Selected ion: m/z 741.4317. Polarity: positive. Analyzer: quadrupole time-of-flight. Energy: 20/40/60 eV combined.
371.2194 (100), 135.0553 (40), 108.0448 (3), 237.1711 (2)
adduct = [2M+H]+
formula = C19H26N6O2
precursor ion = C38H53N12O4+
smiles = CNc1ncccc1C(=O)N1CCC(C2CC2)C1c1n[nH]c(=O)n1C(C)C
